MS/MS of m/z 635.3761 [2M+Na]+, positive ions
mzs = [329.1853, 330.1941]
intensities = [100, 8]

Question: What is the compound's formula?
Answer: C17H26N2O3
Question: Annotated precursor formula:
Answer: C34H52N4NaO6+
Question: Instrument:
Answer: Bruker timsTOF Pro 2
Question: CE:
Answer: 40 eV
Question: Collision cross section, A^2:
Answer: 250.6
